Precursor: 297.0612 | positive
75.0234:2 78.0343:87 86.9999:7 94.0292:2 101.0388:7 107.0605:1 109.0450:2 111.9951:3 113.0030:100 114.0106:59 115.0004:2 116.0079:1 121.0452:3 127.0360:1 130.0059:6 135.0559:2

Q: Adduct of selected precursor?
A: [M+H]+
Q: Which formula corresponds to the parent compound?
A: C14H11ClF2N2O
Q: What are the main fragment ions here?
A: 114.0106 C5H5ClN+; 101.0388 C8H5+; 78.0343 C5H4N+
Q: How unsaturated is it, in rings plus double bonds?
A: 9
Q: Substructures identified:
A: amide, benzene ring, pyridine, aryl fluoride, aryl chloride
Q: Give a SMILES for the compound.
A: O=C(NCCc1c(F)cccc1F)c1ccncc1Cl
Q: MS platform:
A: Bruker timsTOF Pro 2
Q: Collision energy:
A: 60 eV
